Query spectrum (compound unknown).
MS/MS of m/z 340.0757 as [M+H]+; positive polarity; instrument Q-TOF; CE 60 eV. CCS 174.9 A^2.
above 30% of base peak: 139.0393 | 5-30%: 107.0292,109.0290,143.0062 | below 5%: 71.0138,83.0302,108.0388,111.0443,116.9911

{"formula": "C16H15ClFNO4", "rdbe": "9", "groups": "amide, benzene ring, aryl fluoride, aryl chloride", "smiles": "Cc1occc(=O)c1OCC(=O)N(C)Cc1ccc(F)c(Cl)c1"}
